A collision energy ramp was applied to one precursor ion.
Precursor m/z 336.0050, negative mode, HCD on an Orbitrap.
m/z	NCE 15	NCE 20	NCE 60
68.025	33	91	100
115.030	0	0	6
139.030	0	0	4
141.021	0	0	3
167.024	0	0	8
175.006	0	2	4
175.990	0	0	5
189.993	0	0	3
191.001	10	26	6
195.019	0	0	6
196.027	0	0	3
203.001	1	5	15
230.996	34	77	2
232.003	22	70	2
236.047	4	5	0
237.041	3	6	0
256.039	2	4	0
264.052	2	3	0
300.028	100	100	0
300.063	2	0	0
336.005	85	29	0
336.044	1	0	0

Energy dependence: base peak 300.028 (C13H7ClN5O2-) at low CE -> 68.025 (C2H2N3-) at high CE.
1. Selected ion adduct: [M-H]-
2. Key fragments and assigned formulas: 300.028 C13H7ClN5O2-, 230.996 C11H4ClN2O2-, 203.001 C10H4ClN2O-, 68.025 C2H2N3-
3. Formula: C13H9Cl2N5O2
4. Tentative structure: Cc1onc(-c2c(Cl)cccc2Cl)c1C(=O)Nn1cnnc1
